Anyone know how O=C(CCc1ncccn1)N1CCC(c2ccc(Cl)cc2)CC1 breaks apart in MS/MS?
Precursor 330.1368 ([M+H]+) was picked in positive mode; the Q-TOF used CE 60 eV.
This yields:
abundant (>30%) | 107.0608 [C6H7N2+]
less abundant (5-30%) | 80.0505 [C5H6N+],135.0557 [C7H7N2O+]
low abundance (<5%) | 78.0347 [C5H4N+],79.0299 [C4H3N2+]
